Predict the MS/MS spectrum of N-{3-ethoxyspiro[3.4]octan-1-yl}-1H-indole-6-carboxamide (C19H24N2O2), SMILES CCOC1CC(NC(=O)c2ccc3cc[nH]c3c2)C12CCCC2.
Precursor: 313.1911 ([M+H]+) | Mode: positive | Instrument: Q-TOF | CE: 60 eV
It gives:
77.039:8 79.055:15 89.039:14 91.055:6 116.050:100 144.045:24
